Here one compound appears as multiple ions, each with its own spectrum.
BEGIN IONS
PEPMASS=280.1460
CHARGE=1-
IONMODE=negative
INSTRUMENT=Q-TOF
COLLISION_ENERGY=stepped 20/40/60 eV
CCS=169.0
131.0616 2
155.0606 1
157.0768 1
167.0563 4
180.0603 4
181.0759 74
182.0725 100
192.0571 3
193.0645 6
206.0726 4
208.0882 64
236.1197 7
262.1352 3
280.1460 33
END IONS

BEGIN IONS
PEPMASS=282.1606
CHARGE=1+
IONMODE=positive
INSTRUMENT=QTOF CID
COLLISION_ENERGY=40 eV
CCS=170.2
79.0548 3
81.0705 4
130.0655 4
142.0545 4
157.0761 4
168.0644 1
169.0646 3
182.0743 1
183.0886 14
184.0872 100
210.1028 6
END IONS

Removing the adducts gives 281.1533 from 280.1460 as [M-H]-; 281.1533 from 282.1606 as [M+H]+.
Question: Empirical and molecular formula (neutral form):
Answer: C17H19N3O
Question: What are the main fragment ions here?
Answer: from the [M+H]+ precursor, 210.1028 C13H12N3+, 184.0872 C11H10N3+, 157.0761 C10H9N2+, 81.0705 C6H9+
Question: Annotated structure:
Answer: Cc1ccc2ncc(C#N)c(NC3CC(O)C3(C)C)c2c1
Question: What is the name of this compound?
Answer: 4-[(3-hydroxy-2,2-dimethylcyclobutyl)amino]-6-methylquinoline-3-carbonitrile
